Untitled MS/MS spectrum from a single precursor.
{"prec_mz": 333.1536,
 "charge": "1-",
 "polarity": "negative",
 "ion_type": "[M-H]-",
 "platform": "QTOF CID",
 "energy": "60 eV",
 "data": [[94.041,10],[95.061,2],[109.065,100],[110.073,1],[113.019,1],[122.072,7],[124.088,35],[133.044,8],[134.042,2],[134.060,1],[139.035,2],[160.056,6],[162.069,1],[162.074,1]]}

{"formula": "C17H20F2N4O", "groups": "urea; benzene ring; pyrrolidine; pyrazole; aryl fluoride", "smiles": "CCc1cc(NC(=O)N2CCC(c3c(F)cccc3F)C2)n(C)n1"}
